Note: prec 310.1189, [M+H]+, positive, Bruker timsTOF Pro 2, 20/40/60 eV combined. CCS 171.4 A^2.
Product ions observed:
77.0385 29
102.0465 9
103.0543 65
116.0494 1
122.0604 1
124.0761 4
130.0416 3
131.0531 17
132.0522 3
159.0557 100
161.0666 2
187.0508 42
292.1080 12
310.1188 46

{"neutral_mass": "309.1113", "precursor_ion": "C17H16N3O3+", "fragments": "292.1080 C17H14N3O2+, 187.0508 C10H7N2O2+, 159.0557 C9H7N2O+, 124.0761 C7H10NO+, 77.0385 C6H5+", "neutral_losses": "H2O (water) to 292.1080", "diagnostic_ions": "77.0385 = phenyl", "formula": "C17H15N3O3", "rdbe": "12", "groups": "amide; methoxy; benzene ring", "smiles": "c1cccc2c(=O)[nH]nc(CC(=O)Nc3ccc(OC)cc3)c12", "name": "N-(4-methoxyphenyl)-2-(4-oxo-3,4-dihydrophthalazin-1-yl)acetamide"}
